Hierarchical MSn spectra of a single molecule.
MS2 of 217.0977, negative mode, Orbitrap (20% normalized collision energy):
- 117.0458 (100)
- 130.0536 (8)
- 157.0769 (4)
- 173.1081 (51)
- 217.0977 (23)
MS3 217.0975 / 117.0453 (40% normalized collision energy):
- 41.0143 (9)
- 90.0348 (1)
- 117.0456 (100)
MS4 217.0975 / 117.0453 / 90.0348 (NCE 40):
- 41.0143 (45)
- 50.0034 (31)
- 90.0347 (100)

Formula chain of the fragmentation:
C12H13N2O2-, minus C5H8O2 gives C7H5N2-, minus CHN gives C6H4N-
Give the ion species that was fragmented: [M-H]-
Which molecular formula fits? C12H14N2O2
SMILES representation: CC(C)C(C(=O)O)n1cnc2ccccc21
